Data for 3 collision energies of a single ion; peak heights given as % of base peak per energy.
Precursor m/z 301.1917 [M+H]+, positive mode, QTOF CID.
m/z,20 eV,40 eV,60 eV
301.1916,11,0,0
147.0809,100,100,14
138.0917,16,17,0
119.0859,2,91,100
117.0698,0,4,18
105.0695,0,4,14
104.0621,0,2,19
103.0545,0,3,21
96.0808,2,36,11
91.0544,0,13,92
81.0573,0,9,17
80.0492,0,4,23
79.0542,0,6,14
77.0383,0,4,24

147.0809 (C10H11O+) is most intense at low collision energy but is overtaken by 119.0859 (C9H11+) at high collision energy.
{"formula": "C18H24N2O2", "smiles": "Cc1cc(C)c(C(=O)NC(C)Cc2c(C)noc2C)c(C)c1"}
